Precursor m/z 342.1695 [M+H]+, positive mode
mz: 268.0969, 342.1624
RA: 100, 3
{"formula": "C20H23NO4", "groups": "ester, imide, benzene ring", "smiles": "C12CCC(C1)C1C(=O)N(c3ccccc3C(=O)OCC(C)C)C(=O)C21", "instrument": "Orbitrap ID-X", "collision_energy": "15% (normalized)"}
